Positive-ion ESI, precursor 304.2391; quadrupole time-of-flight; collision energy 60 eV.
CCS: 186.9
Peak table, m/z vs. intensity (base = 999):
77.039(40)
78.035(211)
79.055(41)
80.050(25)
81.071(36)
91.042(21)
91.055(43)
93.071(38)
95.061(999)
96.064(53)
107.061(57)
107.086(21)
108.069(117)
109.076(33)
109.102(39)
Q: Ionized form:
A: [M+H]+
Q: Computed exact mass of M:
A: 303.2311
Q: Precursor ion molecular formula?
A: C18H30N3O+
Q: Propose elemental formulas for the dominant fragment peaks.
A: 108.069 C6H8N2+; 107.061 C6H7N2+; 95.061 C5H7N2+; 91.055 C7H7+; 78.035 C5H4N+
Q: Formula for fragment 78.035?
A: C5H4N+
Q: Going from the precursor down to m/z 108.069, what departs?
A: C12H22NO
Q: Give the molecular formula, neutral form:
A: C18H29N3O
Q: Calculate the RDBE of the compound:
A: 6
Q: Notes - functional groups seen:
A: amide, tertiary amine, pyridine
Q: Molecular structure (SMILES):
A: CC(CC(=O)Nc1cc(CN(C)C)ccn1)C1CCCCC1
